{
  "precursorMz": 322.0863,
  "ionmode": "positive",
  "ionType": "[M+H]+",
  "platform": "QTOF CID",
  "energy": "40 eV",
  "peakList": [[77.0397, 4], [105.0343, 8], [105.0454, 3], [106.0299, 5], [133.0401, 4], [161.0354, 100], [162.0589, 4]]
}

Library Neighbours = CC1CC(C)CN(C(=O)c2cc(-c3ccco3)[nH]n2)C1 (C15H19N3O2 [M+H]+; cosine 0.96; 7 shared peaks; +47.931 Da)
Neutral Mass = 321.0783
Formula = C14H15N3O4S
Fragments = 161.0354 C8H5N2O2+; 105.0343 C7H5O+; 77.0397 C6H5+
Smiles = O=C(c1cc(-c2ccco2)[nH]n1)N1CC2CCS(=O)(=O)C2C1
Name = (3aS,6aS)-5-[5-(furan-2-yl)-1H-pyrazole-3-carbonyl]-hexahydro-2H-1lambda6-thieno[2,3-c]pyrrole-1,1-dione
